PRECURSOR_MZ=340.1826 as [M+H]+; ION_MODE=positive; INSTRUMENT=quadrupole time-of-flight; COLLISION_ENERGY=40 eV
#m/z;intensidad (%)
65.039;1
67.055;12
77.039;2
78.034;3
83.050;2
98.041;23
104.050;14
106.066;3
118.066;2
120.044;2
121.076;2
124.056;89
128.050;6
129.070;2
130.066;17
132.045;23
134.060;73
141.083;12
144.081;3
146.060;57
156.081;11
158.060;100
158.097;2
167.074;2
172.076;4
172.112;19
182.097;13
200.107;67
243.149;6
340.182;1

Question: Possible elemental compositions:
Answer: C20H22FN3O (+1.9 ppm), C12H21N9O3 (-4.2 ppm), C13H19F2N9 (+6.4 ppm); 31 CHNOPSFCl formulas within 10 ppm
Question: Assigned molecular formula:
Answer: C20H22FN3O
Question: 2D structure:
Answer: CC(NC1CCC2(CC1)C(=O)Nc1ccccc12)c1ccncc1F
Question: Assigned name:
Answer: 4-{[1-(3-fluoropyridin-4-yl)ethyl]amino}-1',2'-dihydrospiro[cyclohexane-1,3'-indol]-2'-one
